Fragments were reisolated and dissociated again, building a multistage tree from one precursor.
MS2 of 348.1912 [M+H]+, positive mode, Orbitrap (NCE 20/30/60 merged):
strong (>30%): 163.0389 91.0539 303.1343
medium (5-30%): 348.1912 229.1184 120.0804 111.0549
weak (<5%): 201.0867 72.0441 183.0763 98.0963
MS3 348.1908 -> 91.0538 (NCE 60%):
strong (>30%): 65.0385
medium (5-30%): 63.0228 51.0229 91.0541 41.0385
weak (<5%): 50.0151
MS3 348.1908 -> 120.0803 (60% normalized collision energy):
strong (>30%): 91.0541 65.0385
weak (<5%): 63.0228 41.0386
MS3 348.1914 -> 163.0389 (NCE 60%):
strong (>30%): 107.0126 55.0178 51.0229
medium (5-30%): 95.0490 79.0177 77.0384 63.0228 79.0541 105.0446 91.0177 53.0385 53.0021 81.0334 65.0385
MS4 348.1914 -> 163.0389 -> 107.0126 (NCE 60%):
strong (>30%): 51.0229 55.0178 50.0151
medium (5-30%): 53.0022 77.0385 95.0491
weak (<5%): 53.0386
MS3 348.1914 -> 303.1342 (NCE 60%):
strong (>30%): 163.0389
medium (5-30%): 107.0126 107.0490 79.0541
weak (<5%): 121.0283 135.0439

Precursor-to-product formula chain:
C18H26N3O4+ -(C11H19N3O4)-> C7H7+
C18H26N3O4+ -(C10H16N2O4)-> C8H10N+
C18H26N3O4+ -(C9H19N3O)-> C9H7O3+ -(C3H4O)-> C6H3O2+
C18H26N3O4+ -(C2H7N)-> C16H19N2O4+
Give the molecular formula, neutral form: C18H25N3O4. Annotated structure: CN(C)C(=O)N1CCC(CNC(=O)c2cccc3c2OCCO3)CC1.
